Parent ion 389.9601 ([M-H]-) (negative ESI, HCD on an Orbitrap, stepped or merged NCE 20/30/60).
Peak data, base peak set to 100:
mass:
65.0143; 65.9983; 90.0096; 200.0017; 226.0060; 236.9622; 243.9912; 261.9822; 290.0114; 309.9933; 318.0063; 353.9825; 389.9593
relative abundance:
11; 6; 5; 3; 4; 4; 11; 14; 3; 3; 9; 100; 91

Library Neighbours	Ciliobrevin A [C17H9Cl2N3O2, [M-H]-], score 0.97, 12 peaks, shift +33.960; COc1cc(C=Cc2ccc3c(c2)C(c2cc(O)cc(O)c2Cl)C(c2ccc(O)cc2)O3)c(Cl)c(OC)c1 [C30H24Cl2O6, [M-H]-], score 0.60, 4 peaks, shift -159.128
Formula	C17H8Cl3N3O2
Fragments	353.9825 C17H6Cl2N3O2-; 318.0063 C17H5ClN3O2-; 243.9912 C11H3ClN3O2-; 200.0017 C10H3ClN3-; 65.9983 C3NO-
Name	Ciliobrevin D
Smiles	N#CC(=C(O)c1ccc(Cl)cc1Cl)c1nc2cc(Cl)ccc2c(=O)[nH]1
